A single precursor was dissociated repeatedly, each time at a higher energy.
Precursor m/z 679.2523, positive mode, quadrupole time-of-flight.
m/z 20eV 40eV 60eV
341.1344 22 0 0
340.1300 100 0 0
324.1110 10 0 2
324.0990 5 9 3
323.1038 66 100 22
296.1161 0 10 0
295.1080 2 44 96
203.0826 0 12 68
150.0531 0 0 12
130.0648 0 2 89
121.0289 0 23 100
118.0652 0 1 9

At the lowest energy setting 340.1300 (C18H18N3O4+) is the base peak; at the highest, 121.0289 (C7H5O2+) is.
ADDUCT: [2M+H]+
FRAGMENTS: 340.1300 C18H18N3O4+; 295.1080 C17H15N2O3+; 203.0826 C11H11N2O2+; 150.0531 C8H8NO2+; 130.0648 C9H8N+; 121.0289 C7H5O2+
FORMULA: C18H17N3O4
SMILES: NC(=O)c1ccc(OCC(=O)N2c3ccccc3CC2C(N)=O)cc1
